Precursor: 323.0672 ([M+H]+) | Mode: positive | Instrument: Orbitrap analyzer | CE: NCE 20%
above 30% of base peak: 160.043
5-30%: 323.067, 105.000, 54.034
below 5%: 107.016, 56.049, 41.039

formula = C12H13F3N2O3S
smiles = O=S(=O)(C1CC1)N1CC(Oc2ccnc(C(F)(F)F)c2)C1
